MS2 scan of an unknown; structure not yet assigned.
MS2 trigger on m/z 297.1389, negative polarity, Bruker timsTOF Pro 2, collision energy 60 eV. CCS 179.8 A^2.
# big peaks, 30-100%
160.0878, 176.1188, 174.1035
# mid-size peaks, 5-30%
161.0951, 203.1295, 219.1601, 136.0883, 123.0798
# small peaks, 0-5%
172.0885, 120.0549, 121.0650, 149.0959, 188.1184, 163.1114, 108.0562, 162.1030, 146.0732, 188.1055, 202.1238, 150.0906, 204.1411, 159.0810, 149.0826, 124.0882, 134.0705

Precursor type [M-H]-; M(neutral) = 297.1389 + 1.0073 = 298.1462 Da.
My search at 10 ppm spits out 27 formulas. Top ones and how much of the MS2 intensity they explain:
C13H22N4O2S -0.6 ppm, 100%
C11H16F2N8 -1.4 ppm, 95%
C14H23N2O3P +5.2 ppm, 95%
C13H19FN4O3 +6.9 ppm, 96%
m/z 219.1601: C12H19N4- (C13H22N4O2S); unassigned (C13H19FN4O3).
The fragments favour C13H22N4O2S (-0.6 ppm; RDBE 5).
Fragments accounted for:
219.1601 C12H19N4-, loss of CH2O2S
203.1295 C11H15N4-, loss of C2H6O2S
176.1188 C10H14N3-, loss of C3H7NO2S
174.1035 C10H12N3-, loss of C3H9NO2S
172.0885 C10H10N3-, loss of C3H11NO2S
160.0878 C9H10N3-, loss of C4H11NO2S
136.0883 C7H10N3-, loss of C6H11NO2S
Pretty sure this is rac-5-[(3R,4R)-4-cyclopropyl-1-methanesulfonylpyrrolidin-3-yl]-3-(propan-2-yl)-1H-1,2,4-triazole, C13H22N4O2S, SMILES CC(C)c1n[nH]c(C2CN(S(C)(=O)=O)CC2C2CC2)n1.
